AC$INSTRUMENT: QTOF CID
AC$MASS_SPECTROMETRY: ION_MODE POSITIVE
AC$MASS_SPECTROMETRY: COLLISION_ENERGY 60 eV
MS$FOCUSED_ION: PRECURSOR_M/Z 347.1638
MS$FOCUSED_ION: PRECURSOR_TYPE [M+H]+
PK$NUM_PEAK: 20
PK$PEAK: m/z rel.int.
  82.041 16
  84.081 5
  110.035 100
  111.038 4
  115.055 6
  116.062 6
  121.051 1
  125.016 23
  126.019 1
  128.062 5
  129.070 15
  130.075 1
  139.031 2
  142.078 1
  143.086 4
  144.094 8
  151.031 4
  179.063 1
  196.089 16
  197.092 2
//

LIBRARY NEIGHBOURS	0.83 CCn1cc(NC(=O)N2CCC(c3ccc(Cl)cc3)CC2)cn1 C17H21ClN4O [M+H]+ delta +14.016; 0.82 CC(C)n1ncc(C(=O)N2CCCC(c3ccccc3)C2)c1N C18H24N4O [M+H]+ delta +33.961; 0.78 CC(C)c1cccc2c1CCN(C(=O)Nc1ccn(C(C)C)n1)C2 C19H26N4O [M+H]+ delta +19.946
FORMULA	C18H23ClN4O
FRAGMENTS	196.089 C11H15ClN+, 129.070 C10H9+, 125.016 C7H6Cl+, 110.035 C4H4N3O+, 82.041 C3H4N3+
NAME	4-(3-chlorophenyl)-N-[1-(propan-2-yl)-1H-pyrazol-3-yl]piperidine-1-carboxamide
SMILES	CC(C)n1ccc(NC(=O)N2CCC(c3cccc(Cl)c3)CC2)n1
